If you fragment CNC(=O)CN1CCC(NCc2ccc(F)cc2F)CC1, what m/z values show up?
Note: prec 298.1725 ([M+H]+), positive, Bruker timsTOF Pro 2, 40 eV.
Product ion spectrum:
84.0812; 23 [C5H10N+]
96.0811; 100 [C6H10N+]
101.0711; 19 [C4H9N2O+]
124.0760; 14 [C7H10NO+]
127.0357; 23 [C7H5F2+]
155.1183; 8 [C8H15N2O+]
196.0941; 4 [C11H12F2N+]
